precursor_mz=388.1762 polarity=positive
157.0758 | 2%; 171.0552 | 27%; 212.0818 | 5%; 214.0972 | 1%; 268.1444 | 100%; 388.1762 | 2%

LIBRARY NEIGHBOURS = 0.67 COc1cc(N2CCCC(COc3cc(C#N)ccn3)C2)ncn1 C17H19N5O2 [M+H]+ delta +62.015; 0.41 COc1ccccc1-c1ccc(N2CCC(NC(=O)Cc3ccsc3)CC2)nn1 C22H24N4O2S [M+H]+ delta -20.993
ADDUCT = [M+H]+
NEUTRAL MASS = 387.1695
FORMULA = C22H21N5O2
PRECURSOR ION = C22H22N5O2+
FRAGMENTS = 268.1444 C16H18N3O+; 212.0818 C12H10N3O+; 171.0552 C10H7N2O+
SMILES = N#Cc1ccnc(OCC2CCCN(C(=O)c3cccc(-n4cccn4)c3)C2)c1
INSTRUMENT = Orbitrap ID-X
COLLISION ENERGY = 20% (normalized)
